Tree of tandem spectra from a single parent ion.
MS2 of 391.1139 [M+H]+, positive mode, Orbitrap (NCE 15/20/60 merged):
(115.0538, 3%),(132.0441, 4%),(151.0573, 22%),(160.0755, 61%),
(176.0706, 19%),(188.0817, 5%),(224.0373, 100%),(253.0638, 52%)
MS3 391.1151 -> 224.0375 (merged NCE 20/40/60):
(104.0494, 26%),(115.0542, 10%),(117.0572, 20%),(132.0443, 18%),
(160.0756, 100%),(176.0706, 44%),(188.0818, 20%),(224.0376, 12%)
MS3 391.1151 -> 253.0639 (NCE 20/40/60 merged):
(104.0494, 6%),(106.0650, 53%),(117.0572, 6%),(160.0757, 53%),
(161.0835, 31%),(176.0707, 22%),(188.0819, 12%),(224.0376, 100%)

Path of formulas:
C19H23N2O3S2+ -(C9H13NS)-> C10H10NO3S+
C19H23N2O3S2+ -(C8H10S)-> C11H13N2O3S+
Q: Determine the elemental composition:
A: C19H22N2O3S2
Q: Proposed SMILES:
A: O=C1CCCN1c1ccc(S(=O)(=O)NCc2csc3c2CCCC3)cc1
